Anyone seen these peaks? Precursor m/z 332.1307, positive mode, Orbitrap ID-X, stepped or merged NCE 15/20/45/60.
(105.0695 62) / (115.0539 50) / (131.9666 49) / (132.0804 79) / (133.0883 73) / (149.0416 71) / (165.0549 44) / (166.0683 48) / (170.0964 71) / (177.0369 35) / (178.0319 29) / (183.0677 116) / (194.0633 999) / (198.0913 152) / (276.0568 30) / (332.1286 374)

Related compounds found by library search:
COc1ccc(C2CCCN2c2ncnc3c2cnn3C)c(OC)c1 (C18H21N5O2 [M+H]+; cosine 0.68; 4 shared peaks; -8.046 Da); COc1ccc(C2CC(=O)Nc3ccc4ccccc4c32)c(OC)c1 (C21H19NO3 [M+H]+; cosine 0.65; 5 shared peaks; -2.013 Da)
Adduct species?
[M+H]+
Which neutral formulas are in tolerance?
C18H21NO3S (-2.4 ppm), C12H20F3NO6 (-2.6 ppm), C18H18FNO4 (+4.3 ppm); 29 CHNOPSFCl formulas within 5 ppm
Provide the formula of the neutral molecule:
C18H21NO3S
Connectivity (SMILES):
COc1cccc(C(=O)c2c(N)sc3c2CCC(C)C3)c1OC
